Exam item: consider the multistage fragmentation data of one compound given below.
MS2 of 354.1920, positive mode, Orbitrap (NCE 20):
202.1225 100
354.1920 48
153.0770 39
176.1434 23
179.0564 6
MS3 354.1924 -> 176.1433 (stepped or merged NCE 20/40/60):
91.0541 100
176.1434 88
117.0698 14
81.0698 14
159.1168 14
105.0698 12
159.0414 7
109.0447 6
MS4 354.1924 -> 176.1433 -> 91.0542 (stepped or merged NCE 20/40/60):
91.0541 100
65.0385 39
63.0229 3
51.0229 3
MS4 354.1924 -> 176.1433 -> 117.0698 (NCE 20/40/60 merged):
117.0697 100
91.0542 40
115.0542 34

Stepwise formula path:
C19H24N5O2+ -(C7H6N4O2)-> C12H18N+ -(C5H11N)-> C7H7+
C19H24N5O2+ -(C7H6N4O2)-> C12H18N+ -(C3H9N)-> C9H9+
adduct: [M+H]+
formula: C19H23N5O2
smiles: CNC(=O)c1ccc(NC(=O)N2CCCC2(C)Cc2ccccc2)nn1
name: 6-[(2-benzyl-2-methylpyrrolidine-1-carbonyl)amino]-N-methylpyridazine-3-carboxamide
